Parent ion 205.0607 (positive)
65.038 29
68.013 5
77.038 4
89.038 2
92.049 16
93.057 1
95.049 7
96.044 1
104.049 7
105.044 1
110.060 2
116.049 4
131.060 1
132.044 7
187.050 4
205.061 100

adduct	[M+H]+
formula	C10H8N2O3
diagnostic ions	77.038 = phenyl
smiles	O=C(O)c1cc(=O)n(-c2ccccc2)[nH]1
instrument	Orbitrap ID-X
collision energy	merged NCE 20/60
